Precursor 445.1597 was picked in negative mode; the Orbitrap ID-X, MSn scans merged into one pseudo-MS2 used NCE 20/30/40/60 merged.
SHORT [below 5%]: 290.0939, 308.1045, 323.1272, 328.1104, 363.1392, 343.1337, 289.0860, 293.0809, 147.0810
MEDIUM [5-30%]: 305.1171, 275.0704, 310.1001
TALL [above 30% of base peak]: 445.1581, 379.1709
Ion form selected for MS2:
[M+Cl]-
What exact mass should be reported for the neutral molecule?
410.1905
Empirical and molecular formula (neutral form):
C22H28F2O5
What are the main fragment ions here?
379.1709 C21H25F2O4-
Molecule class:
Lipids and lipid-like molecules > Steroids and steroid derivatives > Hydroxysteroids
Give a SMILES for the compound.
CC1CC2C3CC(F)C4=CC(=O)C=CC4(C)C3(F)C(O)CC2(C)C1(O)C(=O)CO
